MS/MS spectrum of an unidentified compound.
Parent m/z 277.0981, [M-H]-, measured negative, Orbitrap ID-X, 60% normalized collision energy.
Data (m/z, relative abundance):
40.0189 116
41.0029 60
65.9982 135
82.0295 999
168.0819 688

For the [M-H]- case the neutral comes to 277.0981 + 1.0073 = 278.1054 Da.
Exam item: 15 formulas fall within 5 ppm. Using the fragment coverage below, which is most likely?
C17H14N2O2 -0.5 ppm, 100%
C7H12F2N8O2 +0.9 ppm, 100%
C9H18N4O4S +1.8 ppm, 100%
C14H15FN2O3 -4.7 ppm, 100%
Equal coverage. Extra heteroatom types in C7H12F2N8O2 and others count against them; C17H14N2O2 stands (-0.5 ppm, RDBE 12).
Top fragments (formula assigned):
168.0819 C12H10N-, loss of C5H3NO2
82.0295 C4H4NO-, loss of C13H9NO
65.9982 C3NO-, loss of C14H13NO
40.0189 C2H2N-, loss of C15H11NO2
Assign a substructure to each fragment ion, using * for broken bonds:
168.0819 *Nc1ccc(-c2ccccc2)cc1
82.0295 *C(C#N)=C(C)O
65.9982 *C(O)=C(*)C#N
Solution: hDHODH-IN-1 (C17H14N2O2), SMILES CC(O)=C(C#N)C(=O)Nc1ccc(-c2ccccc2)cc1.
